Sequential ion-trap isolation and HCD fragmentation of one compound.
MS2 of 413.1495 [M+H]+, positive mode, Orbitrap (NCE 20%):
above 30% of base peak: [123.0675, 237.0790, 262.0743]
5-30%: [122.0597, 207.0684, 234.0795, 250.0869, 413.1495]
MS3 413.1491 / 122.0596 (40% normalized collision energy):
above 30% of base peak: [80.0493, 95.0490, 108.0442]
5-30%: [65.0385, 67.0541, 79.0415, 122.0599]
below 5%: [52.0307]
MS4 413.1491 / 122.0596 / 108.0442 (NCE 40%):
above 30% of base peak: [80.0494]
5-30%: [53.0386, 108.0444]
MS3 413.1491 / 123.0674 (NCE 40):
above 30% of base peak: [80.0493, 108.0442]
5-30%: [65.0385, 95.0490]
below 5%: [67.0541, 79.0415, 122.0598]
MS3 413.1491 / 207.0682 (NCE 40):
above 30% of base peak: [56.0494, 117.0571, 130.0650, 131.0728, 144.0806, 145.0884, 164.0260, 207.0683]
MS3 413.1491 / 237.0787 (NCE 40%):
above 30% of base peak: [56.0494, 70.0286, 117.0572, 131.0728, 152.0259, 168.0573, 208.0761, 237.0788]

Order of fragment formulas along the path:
C20H22ClN6O2+, minus C9H10N4O2 gives C11H12ClN2+
C20H22ClN6O2+, minus C8H8N4O gives C12H14ClN2O+
{"formula": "C20H21ClN6O2", "smiles": "COc1ccc(-n2nnc(C(=O)N3CCN(c4cc(Cl)ccc4C)CC3)n2)cc1"}
